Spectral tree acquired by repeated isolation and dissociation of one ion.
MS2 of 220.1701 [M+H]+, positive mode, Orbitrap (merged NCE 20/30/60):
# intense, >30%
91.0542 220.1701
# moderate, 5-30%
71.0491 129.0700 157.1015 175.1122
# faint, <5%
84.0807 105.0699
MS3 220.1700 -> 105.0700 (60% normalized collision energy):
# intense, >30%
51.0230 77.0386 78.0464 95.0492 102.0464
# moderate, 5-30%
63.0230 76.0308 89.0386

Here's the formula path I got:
C14H22NO+ -(C6H13NO)-> C8H9+
formula: C14H21NO
smiles: CCNC(Cc1ccccc1)C1CCCO1
name: Zylofuramine
